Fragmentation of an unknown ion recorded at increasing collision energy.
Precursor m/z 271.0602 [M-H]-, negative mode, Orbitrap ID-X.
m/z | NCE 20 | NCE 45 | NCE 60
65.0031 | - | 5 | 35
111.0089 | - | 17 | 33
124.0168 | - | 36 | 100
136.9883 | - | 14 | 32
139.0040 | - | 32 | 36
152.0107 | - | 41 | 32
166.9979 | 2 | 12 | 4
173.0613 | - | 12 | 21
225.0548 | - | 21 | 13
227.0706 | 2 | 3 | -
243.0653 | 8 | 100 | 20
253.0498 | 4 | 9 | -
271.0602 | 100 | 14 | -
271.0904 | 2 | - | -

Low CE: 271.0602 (C15H11O5-) most intense. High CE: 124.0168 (C6H4O3-) most intense.
Dominant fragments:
243.0653 C14H11O4-; 225.0548 C14H9O3-; 166.9979 C7H3O5-; 152.0107 C7H4O4-; 139.0040 C6H3O4-; 136.9883 C6HO4-; 124.0168 C6H4O3-; 111.0089 C5H3O3-
What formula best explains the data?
C15H12O5
Which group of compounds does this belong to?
Flavonoids
Proposed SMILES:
O=C1CC(c2ccccc2)Oc2cc(O)c(O)c(O)c21
Can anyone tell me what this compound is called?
(2S)-dihydrobaicalein
What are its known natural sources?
Scutellaria scandens, Scutellaria galericulata
